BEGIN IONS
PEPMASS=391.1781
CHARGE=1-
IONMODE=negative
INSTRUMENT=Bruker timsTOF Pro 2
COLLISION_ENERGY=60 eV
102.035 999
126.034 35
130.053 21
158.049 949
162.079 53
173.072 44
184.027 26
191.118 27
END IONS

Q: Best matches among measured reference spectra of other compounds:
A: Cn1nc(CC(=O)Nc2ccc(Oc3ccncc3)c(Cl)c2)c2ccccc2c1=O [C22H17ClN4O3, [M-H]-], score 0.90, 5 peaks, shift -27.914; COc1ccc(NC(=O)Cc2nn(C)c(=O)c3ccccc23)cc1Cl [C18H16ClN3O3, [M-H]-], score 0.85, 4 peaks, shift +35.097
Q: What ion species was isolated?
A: [M-H]-
Q: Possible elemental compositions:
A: C22H24N4O3 (+1.4 ppm), C12H30F2N6O2S2 (+3.6 ppm), C19H25F5N2O (-8.5 ppm), C14H31F3N4OS2 (-9.6 ppm); 92 CHNOPSFCl formulas within 10 ppm
Q: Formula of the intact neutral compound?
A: C22H24N4O3
Q: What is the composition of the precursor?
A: C22H23N4O3-
Q: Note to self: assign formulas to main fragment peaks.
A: 173.072 C10H9N2O-; 162.079 C9H10N2O-; 158.049 C9H6N2O-; 126.034 C9H4N-; 102.035 C7H4N-
Q: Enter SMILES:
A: CCN(CC)C(=O)c1ccc(NC(=O)Cc2nn(C)c(=O)c3ccccc23)cc1
